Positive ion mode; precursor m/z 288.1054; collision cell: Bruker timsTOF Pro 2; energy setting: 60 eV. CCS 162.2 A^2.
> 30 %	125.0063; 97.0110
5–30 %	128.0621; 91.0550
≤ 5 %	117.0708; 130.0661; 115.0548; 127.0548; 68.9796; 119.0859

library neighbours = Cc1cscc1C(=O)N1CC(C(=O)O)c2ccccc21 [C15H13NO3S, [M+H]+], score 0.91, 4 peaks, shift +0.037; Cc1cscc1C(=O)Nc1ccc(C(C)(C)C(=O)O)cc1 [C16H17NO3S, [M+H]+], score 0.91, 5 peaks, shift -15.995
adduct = [M+H]+
neutral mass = 287.0980
formula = C16H17NO2S
precursor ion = C16H18NO2S+
smiles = Cc1cscc1C(=O)N1CCc2ccccc2C1CO
